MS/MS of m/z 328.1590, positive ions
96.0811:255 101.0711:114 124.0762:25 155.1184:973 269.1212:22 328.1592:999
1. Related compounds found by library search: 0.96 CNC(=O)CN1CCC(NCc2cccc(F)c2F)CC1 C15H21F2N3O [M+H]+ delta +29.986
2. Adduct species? [M+H]+
3. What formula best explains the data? C16H23ClFN3O
4. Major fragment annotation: 155.1184 C8H15N2O+, 101.0711 C4H9N2O+, 96.0811 C6H10N+
5. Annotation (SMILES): CNC(=O)CN1CCC(NCc2c(F)cc(C)cc2Cl)CC1
6. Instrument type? Bruker timsTOF Pro 2
7. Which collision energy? 20 eV
8. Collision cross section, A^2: 173.1
